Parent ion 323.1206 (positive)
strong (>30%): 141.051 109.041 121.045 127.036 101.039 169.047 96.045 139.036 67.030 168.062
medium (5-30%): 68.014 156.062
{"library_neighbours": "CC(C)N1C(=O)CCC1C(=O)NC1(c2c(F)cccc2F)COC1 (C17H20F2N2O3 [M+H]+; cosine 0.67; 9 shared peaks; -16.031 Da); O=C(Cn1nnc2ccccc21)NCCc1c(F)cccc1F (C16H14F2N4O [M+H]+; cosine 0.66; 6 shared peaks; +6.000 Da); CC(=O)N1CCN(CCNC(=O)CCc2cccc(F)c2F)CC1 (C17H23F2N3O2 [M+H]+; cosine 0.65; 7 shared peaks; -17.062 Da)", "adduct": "[M+H]+", "neutral_mass": "322.1129", "formula": "C16H16F2N2O3", "groups": "amide, benzene ring, aryl fluoride", "smiles": "CCc1noc(C)c1C(=O)NC1(c2c(F)cccc2F)COC1", "instrument": "Bruker timsTOF Pro 2", "collision_energy": "40 eV", "ccs": "165.9"}
